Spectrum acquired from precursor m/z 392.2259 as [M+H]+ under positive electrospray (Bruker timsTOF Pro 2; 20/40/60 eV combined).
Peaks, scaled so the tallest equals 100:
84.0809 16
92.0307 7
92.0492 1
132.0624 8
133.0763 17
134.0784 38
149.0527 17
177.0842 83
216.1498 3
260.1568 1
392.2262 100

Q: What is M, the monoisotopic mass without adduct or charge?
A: 391.2184
Q: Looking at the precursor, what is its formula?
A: C20H28F2N5O+
Q: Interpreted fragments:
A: 177.0842 C7H11F2N2O+, 149.0527 C5H7F2N2O+, 134.0784 C6H10F2N+, 133.0763 C8H9N2+, 84.0809 C5H10N+
Q: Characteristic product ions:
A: 84.0809 = tetrahydropyridinium (piperidine type)
Q: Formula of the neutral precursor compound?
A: C20H27F2N5O
Q: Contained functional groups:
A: tertiary amine; urea; benzene ring; piperidine; pyrrolidine; imidazole
Q: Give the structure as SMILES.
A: Cc1nc2ccccc2n1C1CCN(C(=O)NC2CCN(CC(F)F)C2)CC1
Q: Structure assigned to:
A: N-[1-(2,2-difluoroethyl)pyrrolidin-3-yl]-4-(2-methyl-1H-1,3-benzodiazol-1-yl)piperidine-1-carboxamide
